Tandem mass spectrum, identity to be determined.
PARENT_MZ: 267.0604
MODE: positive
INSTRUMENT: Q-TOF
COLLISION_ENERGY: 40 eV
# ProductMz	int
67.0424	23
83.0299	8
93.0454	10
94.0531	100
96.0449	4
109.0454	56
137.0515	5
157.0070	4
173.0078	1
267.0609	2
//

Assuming [M+H]+, what neutral mass results? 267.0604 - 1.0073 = 266.0531 Da.
Mass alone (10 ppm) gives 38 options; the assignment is C12H11FN2O2S, error +2.2 ppm, RDBE 8.
Annotated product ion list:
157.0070 C5H5N2O2S+, loss of C7H7F
109.0454 C7H6F+, loss of C5H6N2O2S; fluorobenzyl
94.0531 C5H6N2+, loss of C7H6FO2S
Structure: Cc1cc(S(=O)(=O)Nc2ccncc2)ccc1F (C12H11FN2O2S).
